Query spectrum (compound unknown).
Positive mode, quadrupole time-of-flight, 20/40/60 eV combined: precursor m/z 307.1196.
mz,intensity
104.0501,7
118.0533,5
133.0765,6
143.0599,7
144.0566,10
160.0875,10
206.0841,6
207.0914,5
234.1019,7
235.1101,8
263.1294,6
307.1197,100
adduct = [M+H]+
formula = C17H14N4O2
smiles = Cn1cc(C=Cc2nc(-c3ccccc3)ncc2C(=O)O)cn1
name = 4-[2-(1-methyl-1H-pyrazol-4-yl)ethenyl]-2-phenylpyrimidine-5-carboxylic acid
